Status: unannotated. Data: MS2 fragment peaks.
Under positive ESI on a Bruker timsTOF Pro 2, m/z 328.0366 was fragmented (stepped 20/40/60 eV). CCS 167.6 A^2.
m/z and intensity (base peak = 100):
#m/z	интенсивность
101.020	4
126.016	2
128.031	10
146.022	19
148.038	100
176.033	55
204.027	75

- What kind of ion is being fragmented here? [M+H]+
- Give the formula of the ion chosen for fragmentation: C13H9F3N3O2S+
- Which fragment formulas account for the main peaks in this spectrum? 176.033 C7H5F3NO+; 148.038 C6H5F3N+; 146.022 C6H3F3N+; 128.031 C6H4F2N+
- Identify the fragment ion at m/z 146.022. C6H3F3N+
- Single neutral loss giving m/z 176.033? C6H4N2OS
- So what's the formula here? C13H8F3N3O2S
- Structural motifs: pyridine; thiophene; trifluoromethyl
- What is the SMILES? FC(F)(F)c1ccc(=O)n(Cc2nc(-c3ccsc3)no2)c1
